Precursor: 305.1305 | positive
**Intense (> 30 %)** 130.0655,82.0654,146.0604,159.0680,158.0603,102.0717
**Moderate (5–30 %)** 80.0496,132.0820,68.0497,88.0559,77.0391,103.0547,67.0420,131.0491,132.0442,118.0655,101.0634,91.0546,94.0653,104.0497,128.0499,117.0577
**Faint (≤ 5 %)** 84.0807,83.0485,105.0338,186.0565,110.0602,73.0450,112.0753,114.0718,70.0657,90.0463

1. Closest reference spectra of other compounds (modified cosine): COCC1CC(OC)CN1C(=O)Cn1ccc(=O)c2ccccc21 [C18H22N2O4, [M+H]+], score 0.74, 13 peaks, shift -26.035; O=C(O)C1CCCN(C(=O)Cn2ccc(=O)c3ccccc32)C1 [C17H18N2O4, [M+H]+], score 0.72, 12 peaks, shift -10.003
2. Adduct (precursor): [M+H]+
3. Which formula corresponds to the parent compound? C16H17FN2O3
4. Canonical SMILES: O=C(Cn1ccc(=O)c2ccccc21)N1CC(F)CC1CO
5. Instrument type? Bruker timsTOF Pro 2
6. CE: 60 eV
7. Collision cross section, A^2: 167.9
